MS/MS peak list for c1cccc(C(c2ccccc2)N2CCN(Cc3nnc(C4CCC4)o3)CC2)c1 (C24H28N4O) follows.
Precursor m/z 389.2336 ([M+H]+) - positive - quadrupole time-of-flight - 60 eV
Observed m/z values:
High (30-100%) at m/z 152.0628 165.0708 [C13H9+] 167.0865 [C13H11+].
Mid (5-30%) at m/z 151.0550.
Low (0-5%) at m/z 128.0623 [C10H8+] 141.0706 [C11H9+].
CCS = 196.5
